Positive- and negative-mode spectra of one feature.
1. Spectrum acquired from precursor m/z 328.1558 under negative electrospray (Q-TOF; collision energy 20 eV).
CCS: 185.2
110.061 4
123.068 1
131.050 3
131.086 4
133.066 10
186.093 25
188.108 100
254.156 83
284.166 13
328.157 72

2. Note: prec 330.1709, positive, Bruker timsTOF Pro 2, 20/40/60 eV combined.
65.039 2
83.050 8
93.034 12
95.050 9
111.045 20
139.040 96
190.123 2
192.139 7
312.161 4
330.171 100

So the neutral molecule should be 329.1631 from 328.1558 as [M-H]-, 329.1636 from 330.1709 as [M+H]+.
FORMULA	C19H23NO4
FRAGMENTS	from the [M-H]- precursor, 284.166 C18H22NO2-, 254.156 C17H20NO-, 188.108 C12H14NO-, 186.093 C12H12NO-, 133.066 C9H9O-
SMILES	Cc1cc(CN2CCC(c3ccccc3)C(CO)C2)oc1C(=O)O
